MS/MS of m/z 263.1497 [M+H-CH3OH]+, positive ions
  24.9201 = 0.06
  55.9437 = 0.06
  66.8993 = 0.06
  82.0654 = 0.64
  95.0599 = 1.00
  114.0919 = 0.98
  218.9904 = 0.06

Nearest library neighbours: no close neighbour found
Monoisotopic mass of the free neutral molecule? 294.1692
Formulas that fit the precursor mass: C14H30O2S2 (-0.3 ppm), C14H22N4O3 (-1.9 ppm), C14H27FO3S (+7.3 ppm); 14 CHNOPSFCl formulas within 10 ppm
What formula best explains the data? C14H22N4O3
What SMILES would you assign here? CNC(=O)C1(COC)CCCN1C(=O)Cc1cc(C)[nH]n1
Instrument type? Bruker timsTOF Pro 2
CE: 40 eV
CCS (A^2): 157.9
